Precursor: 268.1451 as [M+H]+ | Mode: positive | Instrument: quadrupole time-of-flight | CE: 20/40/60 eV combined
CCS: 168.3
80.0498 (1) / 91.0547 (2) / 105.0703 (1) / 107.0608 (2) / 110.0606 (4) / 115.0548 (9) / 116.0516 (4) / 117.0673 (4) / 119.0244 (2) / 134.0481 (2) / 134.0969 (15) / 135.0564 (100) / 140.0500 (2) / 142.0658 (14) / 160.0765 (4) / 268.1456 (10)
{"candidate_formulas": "C16H17N3O (+2.5 ppm), C14H22NO2P (-3.7 ppm), C10H19F2N3O3 (-6.1 ppm), C11H17F4N3 (+7.3 ppm), C12H23ClFNO2 (-8.7 ppm); 11 CHNOPSFCl formulas within 10 ppm", "formula": "C16H17N3O", "fragments": "160.0765 C10H10NO+; 142.0658 C10H8N+; 135.0564 C7H7N2O+; 134.0969 C9H12N+; 116.0516 C8H6N+; 115.0548 C9H7+", "smiles": "Cc1cnccc1NC(=O)N1CCc2ccccc2C1"}
